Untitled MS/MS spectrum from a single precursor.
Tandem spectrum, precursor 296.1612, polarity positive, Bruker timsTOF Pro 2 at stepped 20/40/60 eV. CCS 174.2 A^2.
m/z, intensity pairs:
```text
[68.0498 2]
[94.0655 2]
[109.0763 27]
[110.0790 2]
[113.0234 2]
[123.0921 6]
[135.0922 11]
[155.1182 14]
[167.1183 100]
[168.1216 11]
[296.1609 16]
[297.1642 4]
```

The [M+H]+ assignment implies a neutral mass of 296.1612 - 1.0073 = 295.1539 Da.
How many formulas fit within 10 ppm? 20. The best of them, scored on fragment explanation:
C14H21N3O4 +2.4 ppm, 91%
C12H23F2N3OS +3.2 ppm, 91%
C8H22N7O3P +5.9 ppm, 91%
C12H18FN7O -6.0 ppm, 89%
C9H19F2N7O2 -9.8 ppm, 90%
Equal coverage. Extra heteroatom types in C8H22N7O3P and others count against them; C14H21N3O4 stands (+2.4 ppm, RDBE 6).
Taking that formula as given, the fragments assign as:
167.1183 C9H15N2O+, loss of C5H7NO3
155.1182 C8H15N2O+, loss of C6H7NO3
135.0922 C8H11N2+, loss of C6H11NO4
123.0921 C7H11N2+, loss of C7H11NO4
109.0763 C6H9N2+, loss of C8H13NO4
So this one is 2-({[1-(2-methoxyethyl)-3,5-dimethyl-1H-pyrazol-4-yl]methyl}carbamoyl)cyclopropane-1-carboxylic acid, C14H21N3O4, with SMILES COCCn1nc(C)c(CNC(=O)C2CC2C(=O)O)c1C.
